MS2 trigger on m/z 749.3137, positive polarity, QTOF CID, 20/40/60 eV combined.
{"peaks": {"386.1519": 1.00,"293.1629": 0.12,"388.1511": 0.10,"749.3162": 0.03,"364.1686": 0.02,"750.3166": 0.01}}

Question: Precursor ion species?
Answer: [2M+Na]+
Question: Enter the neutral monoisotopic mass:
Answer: 363.1617
Question: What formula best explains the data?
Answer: C18H25N3O3S
Question: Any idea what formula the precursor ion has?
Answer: C36H50N6NaO6S2+
Question: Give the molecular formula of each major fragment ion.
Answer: 293.1629 C17H22N2NaO+
Question: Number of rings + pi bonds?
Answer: 8
Question: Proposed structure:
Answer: CNS(=O)(=O)N1CCC(C(=O)N2CC3CCC2c2ccccc23)CC1
